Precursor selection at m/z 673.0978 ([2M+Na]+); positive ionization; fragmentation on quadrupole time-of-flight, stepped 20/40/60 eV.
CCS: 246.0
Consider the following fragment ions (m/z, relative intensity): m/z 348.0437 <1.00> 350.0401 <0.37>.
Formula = C15H16ClNO3S
